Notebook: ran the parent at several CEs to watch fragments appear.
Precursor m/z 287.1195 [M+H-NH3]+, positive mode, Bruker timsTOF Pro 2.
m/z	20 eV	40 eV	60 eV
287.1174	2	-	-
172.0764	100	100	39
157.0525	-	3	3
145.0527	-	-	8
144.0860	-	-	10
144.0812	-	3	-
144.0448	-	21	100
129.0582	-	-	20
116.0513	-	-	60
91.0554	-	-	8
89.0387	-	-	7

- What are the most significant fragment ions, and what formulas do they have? 144.0448 C9H6NO+; 116.0513 C5H7FNO+
- Which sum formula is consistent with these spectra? C16H18FN3O2
- Structure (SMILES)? CCn1cc(C(=O)N2CC(F)CC2C(N)=O)c2ccccc21
